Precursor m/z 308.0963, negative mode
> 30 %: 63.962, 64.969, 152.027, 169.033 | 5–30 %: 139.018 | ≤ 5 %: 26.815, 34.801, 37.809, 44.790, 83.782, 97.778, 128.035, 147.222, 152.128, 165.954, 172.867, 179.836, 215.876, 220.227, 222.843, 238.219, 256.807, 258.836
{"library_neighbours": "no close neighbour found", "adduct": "[M-H]-", "neutral_mass": "309.1035", "formula": "C15H19NO4S", "precursor_ion": "C15H18NO4S-", "name": "rac-(1R,6S)-2-(2,4-dimethylbenzenesulfonyl)-2-azabicyclo[4.1.0]heptane-1-carboxylic acid", "smiles": "Cc1ccc(S(=O)(=O)N2CCCC3CC32C(=O)O)c(C)c1", "instrument": "Bruker timsTOF Pro 2", "collision_energy": "40 eV", "ccs": "187.0"}
